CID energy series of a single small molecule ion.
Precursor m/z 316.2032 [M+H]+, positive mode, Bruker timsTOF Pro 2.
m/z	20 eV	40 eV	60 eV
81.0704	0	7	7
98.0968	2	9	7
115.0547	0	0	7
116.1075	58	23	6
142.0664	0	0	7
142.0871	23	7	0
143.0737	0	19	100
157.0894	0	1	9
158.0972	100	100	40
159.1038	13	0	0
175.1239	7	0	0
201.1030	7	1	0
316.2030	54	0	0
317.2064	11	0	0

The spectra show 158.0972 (C11H12N+) as the strongest signal at low energy, with 143.0737 (C10H9N+) taking its place at high energy.
1. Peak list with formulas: 158.0972 C11H12N+; 143.0737 C10H9N+; 142.0871 C7H12NO2+; 116.1075 C6H14NO+
2. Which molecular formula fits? C18H25N3O2
3. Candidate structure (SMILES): C(O)C1C(C)CCN1C(=O)NCCc1c[nH]c2cc(C)ccc12
